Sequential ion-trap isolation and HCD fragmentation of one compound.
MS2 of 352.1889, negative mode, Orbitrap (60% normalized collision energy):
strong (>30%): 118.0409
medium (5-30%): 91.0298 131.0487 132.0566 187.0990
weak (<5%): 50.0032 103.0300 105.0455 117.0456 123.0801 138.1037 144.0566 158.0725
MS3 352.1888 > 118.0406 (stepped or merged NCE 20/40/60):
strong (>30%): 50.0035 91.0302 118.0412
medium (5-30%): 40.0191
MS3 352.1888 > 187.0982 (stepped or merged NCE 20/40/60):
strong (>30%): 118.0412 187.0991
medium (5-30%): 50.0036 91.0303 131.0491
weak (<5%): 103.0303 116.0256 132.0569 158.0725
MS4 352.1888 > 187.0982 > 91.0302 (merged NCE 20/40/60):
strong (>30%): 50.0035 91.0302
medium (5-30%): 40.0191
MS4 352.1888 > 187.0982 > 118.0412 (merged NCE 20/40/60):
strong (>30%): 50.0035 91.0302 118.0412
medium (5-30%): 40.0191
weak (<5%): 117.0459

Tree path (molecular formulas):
C18H22N7O- -(C12H18N4O)-> C6H4N3-
C18H22N7O- -(C8H11N3O)-> C10H11N4- -(C5H8N2)-> C5H3N2-
C18H22N7O- -(C8H11N3O)-> C10H11N4- -(C4H7N)-> C6H4N3-
adduct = [M-H]-
formula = C18H23N7O
smiles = CCCc1cc(NC(=O)N2CCN(c3ccc(C#N)cn3)CC2)n(C)n1
name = 4-(5-cyanopyridin-2-yl)-N-(1-methyl-3-propyl-1H-pyrazol-5-yl)piperazine-1-carboxamide
